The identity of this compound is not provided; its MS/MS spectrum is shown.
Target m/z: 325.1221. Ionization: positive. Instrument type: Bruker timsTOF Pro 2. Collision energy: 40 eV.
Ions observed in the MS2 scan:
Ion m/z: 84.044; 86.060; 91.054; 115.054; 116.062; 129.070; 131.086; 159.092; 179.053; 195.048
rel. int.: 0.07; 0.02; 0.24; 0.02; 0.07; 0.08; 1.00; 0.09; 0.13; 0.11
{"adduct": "[M+H]+", "formula": "C15H20N2O4S", "smiles": "NC(=O)C1COCCN1S(=O)(=O)c1ccc2c(c1)CCCC2"}
